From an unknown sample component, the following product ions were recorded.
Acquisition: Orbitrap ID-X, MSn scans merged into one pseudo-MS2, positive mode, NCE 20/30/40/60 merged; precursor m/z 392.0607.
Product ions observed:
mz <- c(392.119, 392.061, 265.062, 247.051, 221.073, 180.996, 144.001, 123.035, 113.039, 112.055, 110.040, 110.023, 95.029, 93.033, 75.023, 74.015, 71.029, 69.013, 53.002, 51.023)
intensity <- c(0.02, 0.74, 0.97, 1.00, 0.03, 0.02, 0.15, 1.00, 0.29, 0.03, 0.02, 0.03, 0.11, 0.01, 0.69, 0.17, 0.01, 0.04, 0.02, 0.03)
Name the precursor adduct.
[M+H]+
Which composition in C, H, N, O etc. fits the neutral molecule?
C18H12ClF2N3O3
Best-matching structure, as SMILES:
COc1cc(=O)n(-c2ccc(F)cc2)nc1C(=O)Nc1ccc(F)c(Cl)c1
